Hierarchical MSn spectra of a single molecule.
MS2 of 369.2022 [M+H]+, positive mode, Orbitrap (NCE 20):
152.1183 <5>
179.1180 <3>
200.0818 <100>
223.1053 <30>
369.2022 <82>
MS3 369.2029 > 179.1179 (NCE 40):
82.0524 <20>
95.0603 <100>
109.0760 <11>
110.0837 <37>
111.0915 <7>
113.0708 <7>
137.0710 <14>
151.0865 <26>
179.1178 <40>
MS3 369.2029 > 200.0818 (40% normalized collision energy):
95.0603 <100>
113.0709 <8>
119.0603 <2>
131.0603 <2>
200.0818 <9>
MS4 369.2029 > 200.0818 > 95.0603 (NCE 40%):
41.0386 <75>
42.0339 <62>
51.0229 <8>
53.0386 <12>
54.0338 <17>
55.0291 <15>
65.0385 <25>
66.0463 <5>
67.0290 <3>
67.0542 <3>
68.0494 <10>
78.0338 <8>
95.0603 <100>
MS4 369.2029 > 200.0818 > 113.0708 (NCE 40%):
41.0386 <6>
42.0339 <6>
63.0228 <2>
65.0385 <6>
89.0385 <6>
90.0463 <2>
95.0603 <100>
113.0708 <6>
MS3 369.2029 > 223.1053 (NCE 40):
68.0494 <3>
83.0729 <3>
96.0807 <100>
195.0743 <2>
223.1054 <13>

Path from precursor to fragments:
C19H25N6O2+ -(C8H15N3O)-> C11H10N3O+ -(C6H3NO)-> C5H7N2+
C19H25N6O2+ -(C8H15N3O)-> C11H10N3O+ -(C6HN)-> C5H9N2O+
formula	C19H24N6O2
smiles	Cc1cc(C)n(-c2ccc(C(=O)N3CCC(N4CCNC4=O)CC3)cn2)n1
